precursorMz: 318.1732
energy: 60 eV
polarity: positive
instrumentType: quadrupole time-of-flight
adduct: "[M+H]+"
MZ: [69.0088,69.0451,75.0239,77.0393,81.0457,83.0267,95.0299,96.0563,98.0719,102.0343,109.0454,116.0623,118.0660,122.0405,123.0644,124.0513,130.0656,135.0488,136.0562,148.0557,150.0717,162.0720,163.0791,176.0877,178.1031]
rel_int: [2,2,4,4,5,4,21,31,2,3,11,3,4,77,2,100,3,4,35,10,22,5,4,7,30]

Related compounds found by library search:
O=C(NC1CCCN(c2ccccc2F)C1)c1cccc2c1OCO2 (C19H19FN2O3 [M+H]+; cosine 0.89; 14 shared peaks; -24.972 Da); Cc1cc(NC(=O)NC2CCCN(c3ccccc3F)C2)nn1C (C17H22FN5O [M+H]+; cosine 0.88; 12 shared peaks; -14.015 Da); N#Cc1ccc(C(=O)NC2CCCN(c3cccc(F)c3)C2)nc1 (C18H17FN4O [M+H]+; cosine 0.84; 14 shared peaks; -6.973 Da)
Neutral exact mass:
317.1652
Q: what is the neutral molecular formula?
C16H20FN5O
Product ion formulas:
178.1031 C11H13FN+, 150.0717 C9H9FN+, 148.0557 C9H7FN+, 136.0562 C8H7FN+, 124.0513 C5H6N3O+, 122.0405 C7H5FN+, 109.0454 C7H6F+, 95.0299 C6H4F+
Proposed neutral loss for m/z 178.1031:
C5H8N4O
What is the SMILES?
Cn1ccc(NC(=O)NC2CCCN(c3ccccc3F)C2)n1
